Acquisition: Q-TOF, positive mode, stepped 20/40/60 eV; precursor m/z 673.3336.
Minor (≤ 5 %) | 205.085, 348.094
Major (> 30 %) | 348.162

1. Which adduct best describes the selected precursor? [2M+Na]+
2. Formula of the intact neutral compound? C17H27NO3S
3. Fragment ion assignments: 348.162 C17H27NNaO3S+
4. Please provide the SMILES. CCS(=O)(=O)c1ccccc1NC1CCC(OC(C)C)CC1
5. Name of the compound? 2-(ethanesulfonyl)-N-[4-(propan-2-yloxy)cyclohexyl]aniline
